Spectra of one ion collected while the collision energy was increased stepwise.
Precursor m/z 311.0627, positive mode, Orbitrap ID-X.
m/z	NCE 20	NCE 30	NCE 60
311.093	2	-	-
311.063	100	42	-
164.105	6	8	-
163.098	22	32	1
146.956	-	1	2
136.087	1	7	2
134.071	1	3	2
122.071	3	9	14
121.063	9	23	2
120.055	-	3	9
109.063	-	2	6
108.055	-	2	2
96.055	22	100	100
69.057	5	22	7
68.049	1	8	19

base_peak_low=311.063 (C12H15N4O2S2+); base_peak_high=96.055 (C4H6N3+)
1. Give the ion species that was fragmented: [M+H]+
2. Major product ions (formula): 163.098 C8H11N4+; 122.071 C6H8N3+; 121.063 C6H7N3+; 96.055 C4H6N3+; 69.057 C4H7N+; 68.049 C4H6N+
3. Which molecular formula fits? C12H14N4O2S2
4. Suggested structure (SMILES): c1ccsc1S(=O)(=O)N1CCN(c2ncccn2)CC1
